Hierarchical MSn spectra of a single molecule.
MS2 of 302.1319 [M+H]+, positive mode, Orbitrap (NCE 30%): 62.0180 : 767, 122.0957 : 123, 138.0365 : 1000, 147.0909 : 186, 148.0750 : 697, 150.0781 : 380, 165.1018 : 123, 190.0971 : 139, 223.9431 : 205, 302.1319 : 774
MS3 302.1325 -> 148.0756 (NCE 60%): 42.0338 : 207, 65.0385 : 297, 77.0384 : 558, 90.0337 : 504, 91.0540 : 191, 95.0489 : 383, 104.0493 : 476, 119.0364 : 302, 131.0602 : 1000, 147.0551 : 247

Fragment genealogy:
C16H20N3OS+ -(C7H10N2S)-> C9H10NO+
{"formula": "C16H19N3OS", "smiles": "CCc1ccc(C=NNC(=O)c2cccc(N(C)C)c2)s1", "name": "3-(dimethylamino)-N'-[(5-ethyl-2-thienyl)methylene]benzohydrazide"}
